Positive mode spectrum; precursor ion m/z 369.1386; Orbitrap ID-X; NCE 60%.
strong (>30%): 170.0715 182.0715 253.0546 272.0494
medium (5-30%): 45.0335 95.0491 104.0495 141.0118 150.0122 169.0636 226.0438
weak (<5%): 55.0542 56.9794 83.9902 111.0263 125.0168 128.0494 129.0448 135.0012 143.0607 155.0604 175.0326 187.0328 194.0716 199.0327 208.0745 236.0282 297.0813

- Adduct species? [M+H]+
- Neutral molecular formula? C19H20N4O2S
- Annotation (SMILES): c1nn(-c2ccccc2)cc1-c1nc(C(=O)N2CCOCC2(C)C)cs1
